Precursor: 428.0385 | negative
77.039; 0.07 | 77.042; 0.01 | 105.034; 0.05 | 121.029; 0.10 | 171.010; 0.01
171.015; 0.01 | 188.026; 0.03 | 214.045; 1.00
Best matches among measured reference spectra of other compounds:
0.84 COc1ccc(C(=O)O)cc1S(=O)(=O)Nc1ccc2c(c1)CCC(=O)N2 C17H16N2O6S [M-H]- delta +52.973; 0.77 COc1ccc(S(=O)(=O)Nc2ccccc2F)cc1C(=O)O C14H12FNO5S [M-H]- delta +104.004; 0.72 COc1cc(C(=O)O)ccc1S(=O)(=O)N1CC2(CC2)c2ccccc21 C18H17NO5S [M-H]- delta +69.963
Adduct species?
[M-H]-
Exact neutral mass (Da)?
429.0453
What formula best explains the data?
C19H15N3O5S2
Peak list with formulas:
214.045 C11H8N3S-, 121.029 C7H5O2-, 105.034 C7H5O-, 77.039 C6H5-
Molecule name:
3-[(4-{imidazo[2,1-b][1,3]thiazol-6-yl}phenyl)sulfamoyl]-4-methoxybenzoic acid
Give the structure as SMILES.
COc1ccc(C(=O)O)cc1S(=O)(=O)Nc1ccc(-c2cn3ccsc3n2)cc1
Instrument:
Bruker timsTOF Pro 2
CE:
60 eV
Collision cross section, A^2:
192.7
